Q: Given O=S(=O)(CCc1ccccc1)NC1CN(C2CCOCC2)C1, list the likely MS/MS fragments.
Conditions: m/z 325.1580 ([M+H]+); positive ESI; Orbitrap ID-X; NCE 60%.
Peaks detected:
42.034 2 C2H4N+
67.054 3 C5H7+
70.065 15 C4H8N+
77.038 2 C6H5+
79.054 10 C6H7+
95.049 2 C6H7O+
96.080 2 C6H10N+
103.054 7 C8H7+
105.069 100 C8H9+
